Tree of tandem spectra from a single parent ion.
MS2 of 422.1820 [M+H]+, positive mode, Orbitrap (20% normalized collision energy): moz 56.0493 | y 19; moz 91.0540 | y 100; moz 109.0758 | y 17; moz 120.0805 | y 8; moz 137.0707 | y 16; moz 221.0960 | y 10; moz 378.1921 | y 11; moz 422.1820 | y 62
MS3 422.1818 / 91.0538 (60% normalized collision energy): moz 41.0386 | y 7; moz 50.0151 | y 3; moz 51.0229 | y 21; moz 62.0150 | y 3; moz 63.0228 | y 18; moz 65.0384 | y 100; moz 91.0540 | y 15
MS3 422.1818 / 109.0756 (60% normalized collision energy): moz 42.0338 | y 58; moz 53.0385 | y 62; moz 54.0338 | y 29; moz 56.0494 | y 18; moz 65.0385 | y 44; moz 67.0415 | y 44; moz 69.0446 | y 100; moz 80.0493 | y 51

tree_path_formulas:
C22H24N5O4+, minus C15H17N5O4 gives C7H7+
FORMULA	C22H23N5O4
SMILES	O=C(NCC(=O)N1CC(n2cc(COc3ccccc3)nn2)C1)OCc1ccccc1
